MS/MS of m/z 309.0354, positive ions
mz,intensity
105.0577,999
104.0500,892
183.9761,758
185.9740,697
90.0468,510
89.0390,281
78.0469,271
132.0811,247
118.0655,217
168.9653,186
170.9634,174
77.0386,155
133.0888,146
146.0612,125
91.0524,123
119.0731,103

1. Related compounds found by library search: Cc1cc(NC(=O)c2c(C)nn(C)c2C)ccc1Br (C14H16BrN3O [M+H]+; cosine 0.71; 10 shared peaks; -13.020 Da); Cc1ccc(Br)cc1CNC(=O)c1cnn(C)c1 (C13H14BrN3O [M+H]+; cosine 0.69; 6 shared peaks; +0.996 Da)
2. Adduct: [M+H]+
3. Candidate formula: C12H13BrN4O
4. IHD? 8
5. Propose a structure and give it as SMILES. Cc1cc(NC(=O)CCn2cncn2)ccc1Br
6. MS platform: Bruker timsTOF Pro 2
7. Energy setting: 60 eV
8. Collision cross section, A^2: 170.7
